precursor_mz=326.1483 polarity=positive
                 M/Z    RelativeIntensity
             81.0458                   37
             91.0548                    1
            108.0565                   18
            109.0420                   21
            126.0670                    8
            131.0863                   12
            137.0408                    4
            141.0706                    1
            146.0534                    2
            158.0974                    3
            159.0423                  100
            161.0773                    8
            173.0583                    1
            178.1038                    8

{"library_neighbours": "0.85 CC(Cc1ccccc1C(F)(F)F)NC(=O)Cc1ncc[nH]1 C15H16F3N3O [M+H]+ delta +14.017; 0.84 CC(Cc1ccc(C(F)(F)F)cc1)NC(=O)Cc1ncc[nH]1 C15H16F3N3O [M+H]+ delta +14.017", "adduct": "[M+H]+", "neutral_mass": "325.1402", "formula": "C16H18F3N3O", "rdbe": "8", "groups": "amide; benzene ring; imidazole; trifluoromethyl", "smiles": "CCC(Cc1ccccc1C(F)(F)F)NC(=O)Cc1ncc[nH]1", "instrument": "Bruker timsTOF Pro 2", "collision_energy": "40 eV", "ccs": "170.6"}
